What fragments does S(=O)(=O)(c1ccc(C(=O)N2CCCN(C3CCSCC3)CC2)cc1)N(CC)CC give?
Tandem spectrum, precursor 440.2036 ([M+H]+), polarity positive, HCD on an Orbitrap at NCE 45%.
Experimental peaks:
-----
1) 58.9949 23
2) 67.0541 20
3) 101.0417 81
4) 105.0333 11
5) 156.0839 16
6) 176.1069 12
7) 240.0686 100
8) 297.1265 71
-----
